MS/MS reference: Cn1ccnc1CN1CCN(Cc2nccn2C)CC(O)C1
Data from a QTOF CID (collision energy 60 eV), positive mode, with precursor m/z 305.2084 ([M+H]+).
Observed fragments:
70.0661, 7 <C4H8N+>;
72.0450, 3 <C3H6NO+>;
82.0661, 3 <C5H8N+>;
83.0613, 11 <C4H7N2+>;
95.0610, 100 <C5H7N2+>;
97.0766, 7 <C5H9N2+>;
107.0613, 4 <C6H7N2+>;
109.0768, 11 <C6H9N2+>;
113.1082, 3 <C6H13N2+>;
121.0768, 2 <C7H9N2+>;
141.1029, 5 <C7H13N2O+>;
166.0984, 2 <C8H12N3O+>
